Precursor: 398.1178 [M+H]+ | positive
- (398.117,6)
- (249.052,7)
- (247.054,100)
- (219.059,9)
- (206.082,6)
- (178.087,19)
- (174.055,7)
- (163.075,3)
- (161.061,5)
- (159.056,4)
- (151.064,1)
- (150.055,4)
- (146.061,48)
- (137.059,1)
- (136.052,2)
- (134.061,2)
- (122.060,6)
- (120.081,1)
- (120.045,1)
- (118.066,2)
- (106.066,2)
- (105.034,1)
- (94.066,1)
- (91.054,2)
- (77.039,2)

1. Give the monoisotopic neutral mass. 397.1096
2. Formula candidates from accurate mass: C20H25ClFNS2 (+1.1 ppm), C20H19N3O4S (+2.3 ppm), C13H21F5NO5P (+7.0 ppm), C15H23ClF2N3O3P (-7.1 ppm); 164 CHNOPSFCl formulas within 10 ppm
3. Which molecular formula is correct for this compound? C20H19N3O4S
4. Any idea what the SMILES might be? CC(Sc1nc2ccccc2c(=O)n1C)C(=O)Nc1ccc2c(c1)OCCO2
5. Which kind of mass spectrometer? Bruker timsTOF Pro 2
6. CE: stepped 20/40/60 eV
7. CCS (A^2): 194.6
